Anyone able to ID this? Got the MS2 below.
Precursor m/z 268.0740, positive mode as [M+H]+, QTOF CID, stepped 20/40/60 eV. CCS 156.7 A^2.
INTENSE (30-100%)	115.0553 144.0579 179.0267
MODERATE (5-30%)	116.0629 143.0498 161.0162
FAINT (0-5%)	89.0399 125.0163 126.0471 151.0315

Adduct [M+H]+ -> M = 268.0740 - 1.0073 = 267.0667 Da
Mass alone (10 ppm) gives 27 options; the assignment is C13H14ClNO3, error +1.9 ppm, RDBE 7.
Main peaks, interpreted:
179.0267 C10H8ClO+, loss of C3H7NO2
161.0162 C10H6Cl+, loss of C3H9NO3
143.0498 C10H7O+, loss of C3H8ClNO2
126.0471 C10H6+, loss of C3H9ClNO3
116.0629 C9H8+, loss of C4H7ClNO3
115.0553 C9H7+, loss of C4H8ClNO3
Annotated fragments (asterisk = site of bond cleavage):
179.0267 *C(=O)C1CC1c1ccccc1Cl
143.0498 *C(=O)C1CC1c1ccccc1*
116.0629 *c1ccccc1C1CC1*
115.0553 *c1ccccc1C1CC1*
Best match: CN(CC(=O)O)C(=O)C1CC1c1ccccc1Cl [C13H14ClNO3]
